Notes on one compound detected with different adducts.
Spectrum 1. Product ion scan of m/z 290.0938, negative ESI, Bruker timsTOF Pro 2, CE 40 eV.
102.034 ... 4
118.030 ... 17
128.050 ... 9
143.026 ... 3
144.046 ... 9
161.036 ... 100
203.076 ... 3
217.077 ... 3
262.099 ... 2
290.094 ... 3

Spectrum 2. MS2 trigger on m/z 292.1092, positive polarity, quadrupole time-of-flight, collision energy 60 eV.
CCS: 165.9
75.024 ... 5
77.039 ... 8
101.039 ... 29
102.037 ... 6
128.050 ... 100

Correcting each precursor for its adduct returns 291.1011 from 290.0938 as [M-H]-; 291.1019 from 292.1092 as [M+H]+.
Assigned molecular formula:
C17H13N3O2
Major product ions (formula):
from the [M+H]+ precursor, 128.050 C9H6N+, 77.039 C6H5+, 75.024 C6H3+
Predicted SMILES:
c1cnc(C(=O)Nc2cccc(C(N)=O)c2)c2ccccc12
